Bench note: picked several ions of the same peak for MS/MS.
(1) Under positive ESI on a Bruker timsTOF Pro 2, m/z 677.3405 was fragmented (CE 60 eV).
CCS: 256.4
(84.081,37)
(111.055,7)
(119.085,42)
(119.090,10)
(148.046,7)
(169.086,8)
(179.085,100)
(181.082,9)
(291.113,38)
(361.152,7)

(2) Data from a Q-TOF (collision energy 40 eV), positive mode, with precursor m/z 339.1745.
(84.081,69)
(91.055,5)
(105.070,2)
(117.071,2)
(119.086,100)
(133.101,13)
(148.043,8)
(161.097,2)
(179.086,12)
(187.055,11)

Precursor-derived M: 338.1666 from 677.3405 as [2M+H]+, 338.1672 from 339.1745 as [M+H]+.
Formula	C17H26N2O3S
Fragments	from the [M+H]+ precursor, 148.043 C5H10NO2S+, 133.101 C10H13+, 119.086 C9H11+, 91.055 C7H7+, 84.081 C5H10N+
Smiles	CNS(=O)(=O)C1CCCN(C(=O)CCc2ccc(C)cc2C)C1
